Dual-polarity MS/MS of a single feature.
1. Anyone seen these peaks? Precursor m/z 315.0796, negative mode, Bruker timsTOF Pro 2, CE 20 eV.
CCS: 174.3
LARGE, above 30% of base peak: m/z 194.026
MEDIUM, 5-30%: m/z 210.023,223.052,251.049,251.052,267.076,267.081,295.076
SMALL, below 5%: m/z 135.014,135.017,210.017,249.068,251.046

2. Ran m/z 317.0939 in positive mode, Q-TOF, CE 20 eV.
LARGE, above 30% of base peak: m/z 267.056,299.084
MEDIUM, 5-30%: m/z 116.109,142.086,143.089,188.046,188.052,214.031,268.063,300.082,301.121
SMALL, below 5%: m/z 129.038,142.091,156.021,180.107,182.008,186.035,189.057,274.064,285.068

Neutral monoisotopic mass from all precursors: 316.0869 from 315.0796 as [M-H]-; 316.0866 from 317.0939 as [M+H]+.
1. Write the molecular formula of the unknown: C13H14F2N2O5
2. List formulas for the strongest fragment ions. from the [M-H]- precursor, 295.076 C13H12FN2O5-, 267.076 C12H12FN2O4-, 251.046 C11H8FN2O4-, 194.026 C9H5FNO3-
3. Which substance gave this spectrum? methyl 2,4-difluoro-5-{[(2-hydroxypropyl)carbamoyl]formamido}benzoate
4. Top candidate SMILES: COC(=O)c1cc(NC(=O)C(=O)NCC(C)O)c(F)cc1F
